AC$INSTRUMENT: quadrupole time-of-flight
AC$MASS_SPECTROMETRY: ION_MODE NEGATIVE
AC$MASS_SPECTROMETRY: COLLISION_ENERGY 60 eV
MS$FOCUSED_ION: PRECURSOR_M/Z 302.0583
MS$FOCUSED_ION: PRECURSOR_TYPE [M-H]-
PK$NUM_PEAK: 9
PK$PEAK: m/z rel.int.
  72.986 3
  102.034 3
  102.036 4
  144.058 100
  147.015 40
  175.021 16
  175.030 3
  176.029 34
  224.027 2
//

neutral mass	303.0653
precursor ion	C12H11F3N3OS-
fragments	176.029 C8H6N3S-
formula	C12H12F3N3OS
rdbe	7
groups	alcohol; thioether; benzene ring; trifluoromethyl
smiles	OC(CSc1nnc(-c2ccccc2)[nH]1)CC(F)(F)F
